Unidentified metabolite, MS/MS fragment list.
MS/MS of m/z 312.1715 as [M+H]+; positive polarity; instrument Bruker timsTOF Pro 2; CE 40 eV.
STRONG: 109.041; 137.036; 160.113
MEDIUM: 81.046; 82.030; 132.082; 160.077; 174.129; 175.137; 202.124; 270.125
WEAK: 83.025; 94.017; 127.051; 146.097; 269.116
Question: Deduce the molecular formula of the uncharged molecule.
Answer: C18H21N3O2
Question: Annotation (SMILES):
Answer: COc1ccc(C(=O)N2CCCc3cc(C(C)C)ccc32)nn1
